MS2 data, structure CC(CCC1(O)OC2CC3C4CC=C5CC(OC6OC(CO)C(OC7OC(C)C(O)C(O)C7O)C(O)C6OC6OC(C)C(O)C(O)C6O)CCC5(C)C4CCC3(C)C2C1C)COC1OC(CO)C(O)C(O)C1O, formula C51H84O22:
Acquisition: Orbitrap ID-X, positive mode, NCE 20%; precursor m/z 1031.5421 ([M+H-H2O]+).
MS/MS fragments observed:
71.0489/21.1 85.0280/82.7 115.0751/24.1 129.0543/95.5 147.0650/52.8 167.1065/52.3 253.1950/91.2 271.2057/100.0 293.1233/46.9 397.3103/30.8 415.3214/88.4 869.4886/20.3.
